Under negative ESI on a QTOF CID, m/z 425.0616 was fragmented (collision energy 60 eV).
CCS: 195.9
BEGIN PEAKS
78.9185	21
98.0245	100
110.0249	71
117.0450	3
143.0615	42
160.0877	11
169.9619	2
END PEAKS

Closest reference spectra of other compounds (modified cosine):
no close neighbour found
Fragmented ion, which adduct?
[M-H]-
Mass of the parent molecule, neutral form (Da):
426.0691
Anyone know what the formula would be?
C20H19BrN4O2
What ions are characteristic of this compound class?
78.9185 = bromide
Top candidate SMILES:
CC(NC(=O)C1CC(=O)N(c2ccccc2Br)C1)c1nc2ccccc2[nH]1
